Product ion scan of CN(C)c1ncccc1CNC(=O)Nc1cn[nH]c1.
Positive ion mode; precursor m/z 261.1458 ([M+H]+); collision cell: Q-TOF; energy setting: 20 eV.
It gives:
135.0925 999 C8H11N2+
123.0923 566 C7H11N2+
261.1468 121 C12H17N6O+
110.0358 52 C4H4N3O+
178.0984 45 C9H12N3O+
92.0500 22 C6H6N+
